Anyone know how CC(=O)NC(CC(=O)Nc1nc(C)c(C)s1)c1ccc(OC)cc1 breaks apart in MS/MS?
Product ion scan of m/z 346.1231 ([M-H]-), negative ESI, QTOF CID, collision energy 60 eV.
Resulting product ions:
m/z I(rel) ion
112.010 100 C4H4N2S-
127.034 94 C5H7N2S-
126.028 12 C5H6N2S-
185.036 11
83.025 10
100.022 5 C4H6NS-
120.045 5
93.044 4
Collision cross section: 189.7
